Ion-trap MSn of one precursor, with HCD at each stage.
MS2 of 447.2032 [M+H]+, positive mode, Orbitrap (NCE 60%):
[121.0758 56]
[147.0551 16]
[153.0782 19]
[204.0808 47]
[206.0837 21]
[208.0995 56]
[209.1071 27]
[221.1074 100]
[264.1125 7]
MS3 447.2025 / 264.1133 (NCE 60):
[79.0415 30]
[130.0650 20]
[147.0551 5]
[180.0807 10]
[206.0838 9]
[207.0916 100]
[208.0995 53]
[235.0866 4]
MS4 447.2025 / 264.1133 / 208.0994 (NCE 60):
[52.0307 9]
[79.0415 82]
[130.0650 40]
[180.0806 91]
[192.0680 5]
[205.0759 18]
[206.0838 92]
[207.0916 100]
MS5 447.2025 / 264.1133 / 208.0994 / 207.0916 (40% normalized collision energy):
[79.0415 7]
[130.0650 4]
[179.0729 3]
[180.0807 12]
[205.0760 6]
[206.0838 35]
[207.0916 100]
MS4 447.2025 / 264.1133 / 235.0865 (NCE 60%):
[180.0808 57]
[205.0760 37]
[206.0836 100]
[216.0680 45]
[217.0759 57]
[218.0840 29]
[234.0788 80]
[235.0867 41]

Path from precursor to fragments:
C25H27N4O4+, minus C9H13NO3 gives C16H14N3O+, minus C2H2NO gives C14H12N2+, minus H gives C14H11N2+
C25H27N4O4+, minus C9H13NO3 gives C16H14N3O+, minus CH3N gives C15H11N2O+
{"formula": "C25H26N4O4", "smiles": "COc1cc(NC(=O)NCC(c2cccnc2)c2c[nH]c3ccccc23)cc(OC)c1OC", "name": "1-[2-(1H-INDOL-3-YL)-2-(PYRIDIN-3-YL)ETHYL]-3-(3,4,5-TRIMETHOXYPHENYL)UREA"}
